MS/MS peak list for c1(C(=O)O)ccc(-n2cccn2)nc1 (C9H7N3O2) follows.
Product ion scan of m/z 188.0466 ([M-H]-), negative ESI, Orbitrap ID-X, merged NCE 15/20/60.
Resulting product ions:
- Dominant [>30%]: 144.0564 [C8H6N3-] 67.0297 [C3H3N2-]
- Intermediate [5-30%]: 188.0462 [C9H6N3O2-] 117.0456 94.0295 [C5H4NO-]
